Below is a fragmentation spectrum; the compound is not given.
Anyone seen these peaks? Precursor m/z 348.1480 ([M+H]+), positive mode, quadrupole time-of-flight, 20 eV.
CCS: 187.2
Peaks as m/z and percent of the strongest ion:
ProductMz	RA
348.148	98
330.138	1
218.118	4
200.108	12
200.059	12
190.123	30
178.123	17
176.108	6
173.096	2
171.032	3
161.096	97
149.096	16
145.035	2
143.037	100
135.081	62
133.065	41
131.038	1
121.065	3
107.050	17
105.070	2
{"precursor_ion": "C18H23ClN3O2+", "formula": "C18H22ClN3O2", "smiles": "CCOc1ccc(C2CC2NC(=O)Cn2nc(C)c(Cl)c2C)cc1"}
